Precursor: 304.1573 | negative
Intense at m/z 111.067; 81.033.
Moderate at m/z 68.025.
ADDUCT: [M-H]-
FORMULA: C15H20FN5O
FRAGMENTS: 111.067 C4H7N4-, 68.025 C2H2N3-
RDBE: 8
SMILES: Cc1cc(C(C)NC(=O)N(C)Cc2nnc[nH]2)cc(C)c1F
INSTRUMENT: Bruker timsTOF Pro 2
COLLISION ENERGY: 60 eV
CCS: 182.2
